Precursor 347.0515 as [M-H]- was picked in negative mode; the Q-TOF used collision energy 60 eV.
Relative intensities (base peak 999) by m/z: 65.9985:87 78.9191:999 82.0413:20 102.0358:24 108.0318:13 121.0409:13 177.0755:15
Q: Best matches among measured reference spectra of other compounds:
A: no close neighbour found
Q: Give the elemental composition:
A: C15H17BrN4O
Q: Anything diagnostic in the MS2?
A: 78.9191 = bromide
Q: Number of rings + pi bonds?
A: 9
Q: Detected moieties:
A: amide; benzene ring; aryl bromide
Q: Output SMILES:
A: Cc1n[nH]nc1C(=O)N(Cc1cccc(Br)c1)CC1CC1
